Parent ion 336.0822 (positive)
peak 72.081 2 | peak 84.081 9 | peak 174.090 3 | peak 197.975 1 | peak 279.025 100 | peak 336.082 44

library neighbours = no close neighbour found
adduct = [M+H]+
formula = C14H18BrN5
groups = tertiary amine; piperazine; pyrimidine; aryl bromide
smiles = CN1CCN(c2ncnc3c2c(Br)cn3C2CC2)CC1
instrument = Orbitrap ID-X
collision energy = NCE 20%
